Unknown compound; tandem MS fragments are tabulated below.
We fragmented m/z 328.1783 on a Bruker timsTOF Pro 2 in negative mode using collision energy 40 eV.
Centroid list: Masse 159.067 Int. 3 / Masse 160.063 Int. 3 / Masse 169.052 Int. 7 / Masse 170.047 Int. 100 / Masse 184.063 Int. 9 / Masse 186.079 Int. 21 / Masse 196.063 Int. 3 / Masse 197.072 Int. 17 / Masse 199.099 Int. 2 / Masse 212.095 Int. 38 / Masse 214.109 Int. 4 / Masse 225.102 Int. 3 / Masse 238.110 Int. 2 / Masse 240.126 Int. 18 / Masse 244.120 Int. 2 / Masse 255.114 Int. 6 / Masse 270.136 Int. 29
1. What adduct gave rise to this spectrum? [M-H]-
2. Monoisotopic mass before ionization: 329.1852
3. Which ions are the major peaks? 270.136 C14H16N5O-; 240.126 C13H14N5-; 214.109 C11H12N5-; 212.095 C11H10N5-; 186.079 C9H8N5-; 184.063 C9H6N5-; 170.047 C8H4N5-; 169.052 C9H5N4-
4. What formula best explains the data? C17H23N5O2
5. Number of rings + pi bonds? 9
6. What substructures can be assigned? alcohol, aniline nitrogen, pyridine
7. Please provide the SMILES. OCC1CC(Nc2nc3cccnc3nc2NC2CC(CO)C2)C1
